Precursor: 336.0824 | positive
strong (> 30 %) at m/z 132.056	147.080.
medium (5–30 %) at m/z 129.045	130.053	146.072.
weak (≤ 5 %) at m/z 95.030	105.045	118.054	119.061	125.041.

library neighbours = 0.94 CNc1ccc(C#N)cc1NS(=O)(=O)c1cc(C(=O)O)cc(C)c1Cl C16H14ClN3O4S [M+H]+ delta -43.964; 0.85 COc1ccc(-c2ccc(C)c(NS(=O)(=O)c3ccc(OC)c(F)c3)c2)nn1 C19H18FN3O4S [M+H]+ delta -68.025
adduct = [M+H]+
formula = C15H14FN3O3S
smiles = CNc1ccc(C#N)cc1NS(=O)(=O)c1ccc(OC)c(F)c1
instrument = Bruker timsTOF Pro 2
collision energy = 40 eV
